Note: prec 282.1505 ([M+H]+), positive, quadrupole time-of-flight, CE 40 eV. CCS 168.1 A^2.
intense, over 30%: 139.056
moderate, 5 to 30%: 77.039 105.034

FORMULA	C15H20FNO3
PRECURSOR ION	C15H21FNO3+
FRAGMENTS	139.056 C8H8FO+
SMILES	COc1ccc(CNC(=O)C2CCCOC2C)cc1F
